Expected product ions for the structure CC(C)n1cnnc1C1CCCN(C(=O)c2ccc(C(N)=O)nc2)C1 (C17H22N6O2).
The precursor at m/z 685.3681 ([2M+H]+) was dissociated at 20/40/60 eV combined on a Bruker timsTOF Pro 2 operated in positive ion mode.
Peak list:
#1 343.188 (100)
#2 301.141 (20)
#3 256.120 (6)
